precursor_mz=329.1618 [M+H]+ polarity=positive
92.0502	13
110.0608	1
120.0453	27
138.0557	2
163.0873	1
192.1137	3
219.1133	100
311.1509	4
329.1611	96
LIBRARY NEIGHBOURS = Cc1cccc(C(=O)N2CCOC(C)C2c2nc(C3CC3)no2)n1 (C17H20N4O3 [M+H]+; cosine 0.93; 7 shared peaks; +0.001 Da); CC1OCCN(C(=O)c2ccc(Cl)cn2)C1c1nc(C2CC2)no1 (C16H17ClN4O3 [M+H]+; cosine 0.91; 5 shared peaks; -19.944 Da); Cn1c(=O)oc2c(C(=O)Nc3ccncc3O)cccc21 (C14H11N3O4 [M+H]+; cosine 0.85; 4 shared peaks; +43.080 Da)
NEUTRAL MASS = 328.1535
FORMULA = C17H20N4O3
FRAGMENTS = 311.1509 C17H19N4O2+, 219.1133 C12H15N2O2+, 192.1137 C10H14N3O+, 120.0453 C7H6NO+, 92.0502 C6H6N+
SMILES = CC1OCCN(C(=O)c2ncccc2C)C1c1nc(C2CC2)no1
INSTRUMENT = Bruker timsTOF Pro 2
COLLISION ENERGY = 20 eV
CCS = 174.5
